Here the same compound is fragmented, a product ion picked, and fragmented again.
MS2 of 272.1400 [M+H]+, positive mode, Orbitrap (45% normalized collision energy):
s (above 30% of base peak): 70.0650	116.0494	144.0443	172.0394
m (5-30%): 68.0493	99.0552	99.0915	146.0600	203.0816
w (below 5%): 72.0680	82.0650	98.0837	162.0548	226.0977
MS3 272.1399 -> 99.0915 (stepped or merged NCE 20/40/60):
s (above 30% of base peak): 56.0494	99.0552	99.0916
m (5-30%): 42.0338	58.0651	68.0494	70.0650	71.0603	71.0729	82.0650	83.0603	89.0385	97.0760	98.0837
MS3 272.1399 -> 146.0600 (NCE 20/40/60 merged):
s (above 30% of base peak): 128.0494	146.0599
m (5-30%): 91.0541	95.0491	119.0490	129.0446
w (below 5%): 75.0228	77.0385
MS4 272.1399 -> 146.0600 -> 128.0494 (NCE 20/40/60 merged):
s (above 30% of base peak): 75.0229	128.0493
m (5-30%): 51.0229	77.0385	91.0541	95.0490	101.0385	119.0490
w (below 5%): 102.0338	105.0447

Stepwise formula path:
C15H18N3O2+ -(C10H7NO2)-> C5H11N2+
C15H18N3O2+ -(C6H10N2O)-> C9H8NO+ -(H2O)-> C9H6N+
formula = C15H17N3O2
smiles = CN(C(=O)c1cc(=O)[nH]c2ccccc12)C1CCNC1
